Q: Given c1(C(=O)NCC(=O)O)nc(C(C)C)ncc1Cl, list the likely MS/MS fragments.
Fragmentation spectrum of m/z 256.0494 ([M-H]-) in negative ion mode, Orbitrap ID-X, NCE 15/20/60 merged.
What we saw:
- Large, above 30% of base peak: 155.0375 [C7H8ClN2-],160.0508 [C8H6N3O-],176.0821 [C9H10N3O-],184.0639 [C8H11ClN3-],212.0588 [C9H11ClN3O-],256.0487 [C10H11ClN3O3-]
- Medium, 5-30%: 121.0764 [C7H9N2-],173.0480
